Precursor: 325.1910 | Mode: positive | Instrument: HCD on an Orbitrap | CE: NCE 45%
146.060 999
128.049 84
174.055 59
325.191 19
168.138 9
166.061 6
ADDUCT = [M+H]+
CANDIDATE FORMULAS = C20H24N2O2 (-0.2 ppm), C17H28ClF3 (+1.7 ppm), C15H27F3N2S (-3.0 ppm); 13 CHNOPSFCl formulas within 5 ppm
FORMULA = C20H24N2O2
SMILES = O=C(c1nccc2ccccc12)N1CCC(C2CCOCC2)CC1
